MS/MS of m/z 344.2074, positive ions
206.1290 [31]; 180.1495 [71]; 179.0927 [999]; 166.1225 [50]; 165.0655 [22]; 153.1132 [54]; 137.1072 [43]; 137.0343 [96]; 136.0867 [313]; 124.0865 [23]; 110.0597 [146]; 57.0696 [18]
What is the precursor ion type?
[M+H]+
Identify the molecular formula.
C18H25N5O2
Write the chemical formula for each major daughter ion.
179.0927 C8H11N4O+; 136.0867 C7H10N3+; 110.0597 C6H8NO+
Give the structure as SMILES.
Cc1nc2n(n1)CC(NC(=O)Nc1cccc(OCC(C)C)c1)CC2
Instrument:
Orbitrap ID-X
Collision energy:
NCE 45%
